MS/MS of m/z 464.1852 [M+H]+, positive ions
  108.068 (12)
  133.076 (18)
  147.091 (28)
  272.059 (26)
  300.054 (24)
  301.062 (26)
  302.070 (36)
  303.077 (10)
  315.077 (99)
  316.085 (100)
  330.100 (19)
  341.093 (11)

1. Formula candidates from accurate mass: C16H28F3N3O9 (+0.3 ppm), C17H32F2NO9P (-0.8 ppm), C25H26ClN5O2 (+0.9 ppm), C19H36ClF2NO3S2 (-3.0 ppm), C21H34ClNO6S (-3.5 ppm); 105 CHNOPSFCl formulas within 5 ppm
2. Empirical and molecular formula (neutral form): C25H26ClN5O2
3. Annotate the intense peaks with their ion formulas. 316.085 C16H15ClN3O2+; 315.077 C16H14ClN3O2+; 147.091 C9H11N2+
4. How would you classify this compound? Azoles / Imidazoles
5. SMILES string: COc1cc(OC)c(-c2cn3ccc(N4CCC(NCc5ccncc5)C4)cc3n2)cc1Cl
6. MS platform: Orbitrap ID-X
7. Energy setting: 60% (normalized)
